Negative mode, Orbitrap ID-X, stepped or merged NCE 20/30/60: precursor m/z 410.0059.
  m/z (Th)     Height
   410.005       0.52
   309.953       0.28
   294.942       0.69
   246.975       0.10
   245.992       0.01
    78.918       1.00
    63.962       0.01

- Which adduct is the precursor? [M-H]-
- Molecular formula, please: C17H18BrNO4S
- Deduced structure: c1cc(-c2ccc(Br)cc2)ccc1S(=O)(=O)NC(C(=O)O)C(C)C
